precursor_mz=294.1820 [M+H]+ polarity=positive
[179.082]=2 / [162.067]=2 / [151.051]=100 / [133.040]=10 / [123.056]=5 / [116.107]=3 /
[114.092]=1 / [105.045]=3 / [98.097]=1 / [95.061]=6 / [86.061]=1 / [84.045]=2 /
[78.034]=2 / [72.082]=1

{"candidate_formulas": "C15H23N3O3 (+2.7 ppm), C14H28ClNO3 (-3.6 ppm), C15H23F4N (-6.6 ppm), C8H20FN9O2 (+7.9 ppm), C12H27N3O3S (-8.8 ppm); 14 CHNOPSFCl formulas within 10 ppm", "formula": "C15H23N3O3", "groups": "urea, pyridine", "smiles": "CCOc1ncc(C)cc1NC(=O)N1CCCOC(C)C1", "instrument": "Bruker timsTOF Pro 2", "collision_energy": "40 eV", "ccs": "174.1"}
